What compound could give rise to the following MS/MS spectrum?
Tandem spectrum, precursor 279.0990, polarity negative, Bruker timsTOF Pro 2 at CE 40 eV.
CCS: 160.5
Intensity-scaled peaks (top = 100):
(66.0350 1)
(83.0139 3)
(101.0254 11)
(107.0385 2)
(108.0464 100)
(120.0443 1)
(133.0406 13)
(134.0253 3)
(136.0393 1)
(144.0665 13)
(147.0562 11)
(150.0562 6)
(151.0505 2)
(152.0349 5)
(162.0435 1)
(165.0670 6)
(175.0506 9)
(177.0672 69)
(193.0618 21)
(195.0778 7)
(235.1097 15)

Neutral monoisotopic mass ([M-H]-): 279.0990 + 1.0073 = 280.1063 Da
10 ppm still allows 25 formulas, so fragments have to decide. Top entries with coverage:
C13H16N2O5 +1.3 ppm, 100%
C8H17ClN6O3 +4.3 ppm, 90%
C11H13FN6O2 -7.6 ppm, 96%
C12H17N4O2P -9.4 ppm, 82%
Consensus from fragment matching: C13H16N2O5 (+1.3 ppm error, RDBE 7).
Main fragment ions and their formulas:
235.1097 C12H15N2O3-, loss of carbon dioxide (CO2)
193.0618 C9H9N2O3-, loss of C4H6O2
177.0672 C9H9N2O2-, loss of C4H6O3
175.0506 C9H7N2O2-, loss of C4H8O3
147.0562 C8H7N2O-, loss of C5H8O4
144.0665 C6H10NO3-, loss of C7H5NO2
133.0406 C7H5N2O-, loss of C6H10O4
108.0464 C6H6NO-, loss of C7H9NO4
101.0254 C4H5O3-, loss of C9H10N2O2
It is 2-[4-(6-methyl-2-oxo-1,2-dihydropyridine-3-carbonyl)morpholin-3-yl]acetic acid, C13H16N2O5; SMILES string Cc1ccc(C(=O)N2CCOCC2CC(=O)O)c(=O)[nH]1.
